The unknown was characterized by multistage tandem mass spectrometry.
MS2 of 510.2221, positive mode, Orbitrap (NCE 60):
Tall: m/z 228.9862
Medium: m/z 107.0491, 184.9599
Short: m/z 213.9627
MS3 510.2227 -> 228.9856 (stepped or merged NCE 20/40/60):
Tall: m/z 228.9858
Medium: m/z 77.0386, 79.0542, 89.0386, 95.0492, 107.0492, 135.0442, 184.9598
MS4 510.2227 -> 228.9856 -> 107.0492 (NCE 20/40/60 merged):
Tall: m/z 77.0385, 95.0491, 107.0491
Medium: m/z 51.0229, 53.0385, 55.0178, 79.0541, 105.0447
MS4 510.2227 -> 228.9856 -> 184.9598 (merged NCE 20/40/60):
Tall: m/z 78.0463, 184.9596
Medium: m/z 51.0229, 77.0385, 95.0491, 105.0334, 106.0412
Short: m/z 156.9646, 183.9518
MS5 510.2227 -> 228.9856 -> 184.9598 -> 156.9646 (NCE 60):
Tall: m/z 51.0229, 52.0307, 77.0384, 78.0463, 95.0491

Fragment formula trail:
C26H41BrNO4+ -(C17H31NO2)-> C9H10BrO2+ -(C2H3BrO)-> C7H7O+
C26H41BrNO4+ -(C17H31NO2)-> C9H10BrO2+ -(C2H4O)-> C7H6BrO+ -(CO)-> C6H6Br+
Question: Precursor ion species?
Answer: [M]+
Question: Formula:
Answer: C26H41BrNO4+
Question: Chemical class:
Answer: Prenol lipids / Monoterpenoids
Question: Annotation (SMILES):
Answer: COc1cc(Br)c(C[N+]2(CCOCCC3CCC4CC3C4(C)C)CCOCC2)cc1OC
Question: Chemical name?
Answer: Pinaverium
